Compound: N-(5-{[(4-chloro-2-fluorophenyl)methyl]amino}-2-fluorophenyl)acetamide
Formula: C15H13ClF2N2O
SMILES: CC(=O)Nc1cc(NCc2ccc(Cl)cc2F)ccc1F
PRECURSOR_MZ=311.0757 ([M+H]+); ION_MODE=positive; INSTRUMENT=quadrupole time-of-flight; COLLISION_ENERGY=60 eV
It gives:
strong (>30%): 143.0066
medium (5-30%): 107.0298 108.0375 116.9907 126.0596
weak (<5%): 83.0301 123.0004
